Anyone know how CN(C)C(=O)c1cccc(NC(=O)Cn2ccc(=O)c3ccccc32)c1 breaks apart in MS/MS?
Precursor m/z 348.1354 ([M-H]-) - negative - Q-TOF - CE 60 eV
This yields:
[102.034 3][C7H4N-] [128.052 10][C9H6N-] [144.046 100][C9H6NO-] [157.048 3] [157.054 6][C10H7NO-]
Collision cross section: 199.6
